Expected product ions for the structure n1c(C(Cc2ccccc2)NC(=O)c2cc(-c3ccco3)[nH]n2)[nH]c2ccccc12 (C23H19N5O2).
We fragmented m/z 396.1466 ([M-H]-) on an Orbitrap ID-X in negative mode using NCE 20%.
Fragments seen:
41.998:2(CNO-) 133.040:3(C7H5N2O-) 158.035:3(C8H4N3O-) 176.045:79(C8H6N3O2-) 219.091:37(C15H11N2-) 236.117:3 262.097:6(C16H12N3O-) 305.090:11(C16H11N5O2-) 396.144:100(C23H18N5O2-)
